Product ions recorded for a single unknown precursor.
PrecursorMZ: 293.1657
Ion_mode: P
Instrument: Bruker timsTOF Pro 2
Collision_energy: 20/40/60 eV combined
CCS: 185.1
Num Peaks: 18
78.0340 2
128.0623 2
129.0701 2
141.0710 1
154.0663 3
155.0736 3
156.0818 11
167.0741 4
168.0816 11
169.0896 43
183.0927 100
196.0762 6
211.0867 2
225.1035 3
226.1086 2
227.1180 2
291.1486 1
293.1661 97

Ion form [M+H]+; neutral M computed as 293.1657 - 1.0073 = 292.1584.
Accurate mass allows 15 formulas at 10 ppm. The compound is C19H20N2O (+2.9 ppm, 11 rings plus double bonds).
Given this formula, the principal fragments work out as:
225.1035 C14H13N2O+, loss of C5H8
196.0762 C13H10NO+, loss of C6H11N
183.0927 C12H11N2+, loss of C7H10O
169.0896 C12H11N+, loss of C7H10NO
168.0816 C12H10N+, loss of C7H11NO
167.0741 C12H9N+, loss of C7H12NO
156.0818 C11H10N+, loss of C8H11NO
154.0663 C11H8N+, loss of C8H13NO
In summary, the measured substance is O=C(CC1C=CCC1)NCc1ccc(-c2cccnc2)cc1, of composition C19H20N2O.
